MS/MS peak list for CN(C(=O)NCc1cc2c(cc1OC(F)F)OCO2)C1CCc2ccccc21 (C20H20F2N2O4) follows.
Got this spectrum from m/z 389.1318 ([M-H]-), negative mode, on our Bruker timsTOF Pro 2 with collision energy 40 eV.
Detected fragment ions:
109.0272[6]
118.0291[4]
120.0209[4]
121.0291[23]
137.0228[19]
142.0663[25]
146.0247[38]
146.0291[9]
146.0348[8]
149.0261[5]
166.0500[20]
175.0245[6]
184.0618[5]
184.0661[18]
189.1031[100]
190.0162[4]
199.0878[6]
203.0453[4]
213.0251[4]
340.1322[7]
Collision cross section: 190.2
